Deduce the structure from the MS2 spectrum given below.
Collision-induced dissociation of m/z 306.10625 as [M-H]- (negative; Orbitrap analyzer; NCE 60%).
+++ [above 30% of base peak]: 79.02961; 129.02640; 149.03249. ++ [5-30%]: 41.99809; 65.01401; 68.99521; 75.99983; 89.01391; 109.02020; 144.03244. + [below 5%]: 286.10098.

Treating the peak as [M-H]- leaves a neutral of 306.10625 + 1.0073 = 307.1135 Da.
19 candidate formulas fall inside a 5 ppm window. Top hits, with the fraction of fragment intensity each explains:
C15H15F2N3O2 +1.0 ppm, 70%
C8H15F2N9S -1.3 ppm, 88%
C12H16F3N3O3 -2.8 ppm, 97%
C10H16ClF2N7 +3.7 ppm, 68%
C12H16F3N3O3 explains m/z 68.99521 as CF3-, a fragment for which C8H15F2N9S has no subformula.
Scoring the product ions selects C12H16F3N3O3 (mass error -2.8 ppm, RDBE 5).
Annotated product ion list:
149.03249 C5H4F3N2-, loss of C7H11NO3
129.02640 C5H3F2N2-, loss of C7H12FNO3
109.02020 C5H2FN2-, loss of C7H13F2NO3
89.01391 C5HN2-, loss of C7H14F3NO3
79.02961 C4H3N2-, loss of C8H12F3NO3
68.99521 CF3-, loss of C11H15N3O3
41.99809 CNO-, loss of C11H15F3N2O2; cyanate
Cleaved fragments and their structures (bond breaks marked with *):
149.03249 *c1n[nH]c(C(F)(F)F)c1C
79.02961 *c1n[nH]c(*)c1C
68.99521 *C(F)(F)F
Note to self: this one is Cc1c(C(=O)NC2(CCO)CCOC2)n[nH]c1C(F)(F)F, C12H16F3N3O3.
